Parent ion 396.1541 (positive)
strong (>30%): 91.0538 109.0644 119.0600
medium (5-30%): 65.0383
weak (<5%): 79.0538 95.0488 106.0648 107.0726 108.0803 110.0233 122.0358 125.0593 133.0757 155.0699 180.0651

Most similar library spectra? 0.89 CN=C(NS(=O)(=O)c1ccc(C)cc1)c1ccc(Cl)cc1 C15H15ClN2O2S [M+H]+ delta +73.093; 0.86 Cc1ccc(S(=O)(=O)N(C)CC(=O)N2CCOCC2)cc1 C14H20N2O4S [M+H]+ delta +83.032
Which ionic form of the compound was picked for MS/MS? [M+H]+
Based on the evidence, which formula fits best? C21H21N3O5
Tentative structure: COc1cc(NC(=O)c2nn(-c3ccc(C)cc3)c(=O)cc2OC)cc(OC)c1
Instrument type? Orbitrap ID-X
Which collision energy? NCE 60
